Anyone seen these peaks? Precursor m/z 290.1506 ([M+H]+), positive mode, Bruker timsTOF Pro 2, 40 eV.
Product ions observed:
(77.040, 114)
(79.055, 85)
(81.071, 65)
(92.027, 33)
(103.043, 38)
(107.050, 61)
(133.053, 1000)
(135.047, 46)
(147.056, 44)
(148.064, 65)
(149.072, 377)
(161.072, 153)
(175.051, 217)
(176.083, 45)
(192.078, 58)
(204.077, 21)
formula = C15H19N3O3
smiles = COc1ccc(-c2nnc(NCCC3(CO)CC3)o2)cc1
